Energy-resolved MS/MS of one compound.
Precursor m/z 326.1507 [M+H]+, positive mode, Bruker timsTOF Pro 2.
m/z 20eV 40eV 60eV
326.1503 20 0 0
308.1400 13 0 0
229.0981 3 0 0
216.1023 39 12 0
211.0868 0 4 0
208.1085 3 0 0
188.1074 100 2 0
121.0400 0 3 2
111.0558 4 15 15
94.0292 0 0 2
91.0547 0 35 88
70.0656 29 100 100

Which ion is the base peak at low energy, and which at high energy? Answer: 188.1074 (C12H14NO+) and 70.0656 (C4H8N+), respectively.
What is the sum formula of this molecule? C18H19N3O3
Identify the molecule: N-(3-hydroxypyridin-2-yl)-1-(2-phenylacetyl)pyrrolidine-2-carboxamide
Q: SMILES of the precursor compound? O=C(Nc1ncccc1O)C1CCCN1C(=O)Cc1ccccc1
